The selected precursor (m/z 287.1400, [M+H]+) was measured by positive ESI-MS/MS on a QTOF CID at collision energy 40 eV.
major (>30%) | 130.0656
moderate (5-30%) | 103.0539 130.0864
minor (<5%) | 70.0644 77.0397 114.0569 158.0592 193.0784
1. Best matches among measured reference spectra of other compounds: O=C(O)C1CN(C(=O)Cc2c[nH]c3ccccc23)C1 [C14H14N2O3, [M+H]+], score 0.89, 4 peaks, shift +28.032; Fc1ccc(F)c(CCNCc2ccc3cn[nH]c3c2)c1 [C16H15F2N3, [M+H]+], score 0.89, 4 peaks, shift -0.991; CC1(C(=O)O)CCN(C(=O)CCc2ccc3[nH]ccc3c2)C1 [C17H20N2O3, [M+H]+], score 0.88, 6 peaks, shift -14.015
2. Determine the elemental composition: C16H18N2O3
3. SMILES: O=C(O)CC1CCCN1C(=O)Cc1c[nH]c2ccccc12
4. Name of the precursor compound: 2-{1-[2-(1H-indol-3-yl)acetyl]pyrrolidin-2-yl}acetic acid
